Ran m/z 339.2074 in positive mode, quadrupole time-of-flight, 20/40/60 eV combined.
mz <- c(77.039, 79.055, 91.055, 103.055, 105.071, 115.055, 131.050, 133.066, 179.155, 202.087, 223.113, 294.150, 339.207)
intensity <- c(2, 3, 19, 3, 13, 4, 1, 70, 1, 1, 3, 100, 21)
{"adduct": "[M+H]+", "formula": "C21H26N2O2", "smiles": "C1(C(=O)N(CCN(C)C)Cc2ccccc2)OCCc2ccccc21"}
